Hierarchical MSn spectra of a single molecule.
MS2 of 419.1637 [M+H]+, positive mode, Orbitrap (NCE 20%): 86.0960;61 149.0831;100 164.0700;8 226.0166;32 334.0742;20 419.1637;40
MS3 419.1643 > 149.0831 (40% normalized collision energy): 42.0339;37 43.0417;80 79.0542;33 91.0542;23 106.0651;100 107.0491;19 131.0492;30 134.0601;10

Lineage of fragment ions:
C21H27N2O5S+ -(C12H16NO4S)-> C9H11NO+
formula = C21H26N2O5S
smiles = COc1ccccc1C(CNS(=O)(=O)c1ccc2c(c1)OCO2)N1CCCCC1
